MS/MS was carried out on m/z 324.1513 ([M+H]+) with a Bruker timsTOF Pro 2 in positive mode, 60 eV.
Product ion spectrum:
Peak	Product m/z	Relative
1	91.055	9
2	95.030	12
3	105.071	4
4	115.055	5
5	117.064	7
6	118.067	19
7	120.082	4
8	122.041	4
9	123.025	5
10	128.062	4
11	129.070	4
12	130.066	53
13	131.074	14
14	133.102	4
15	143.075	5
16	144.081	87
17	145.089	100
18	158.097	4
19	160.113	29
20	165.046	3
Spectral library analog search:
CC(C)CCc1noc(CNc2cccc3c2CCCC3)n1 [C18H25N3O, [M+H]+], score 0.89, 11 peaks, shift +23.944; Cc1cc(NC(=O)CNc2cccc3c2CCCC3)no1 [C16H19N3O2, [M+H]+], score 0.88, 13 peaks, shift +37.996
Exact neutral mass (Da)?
323.1434
Assigned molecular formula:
C19H18FN3O
Moieties:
aniline nitrogen; benzene ring; aryl fluoride
Best-matching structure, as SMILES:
Fc1ccc(-c2nnc(CNc3cccc4c3CCCC4)o2)cc1
